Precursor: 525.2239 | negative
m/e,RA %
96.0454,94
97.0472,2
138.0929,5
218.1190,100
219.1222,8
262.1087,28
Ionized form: [2M-H]-. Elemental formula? C14H17NO4. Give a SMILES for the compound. O=C(CC1CC=CCC1)NCc1ccc(C(=O)O)o1. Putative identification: 5-{[2-(cyclohex-3-en-1-yl)acetamido]methyl}furan-2-carboxylic acid. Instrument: Bruker timsTOF Pro 2. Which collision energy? 40 eV. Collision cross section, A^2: 226.4.
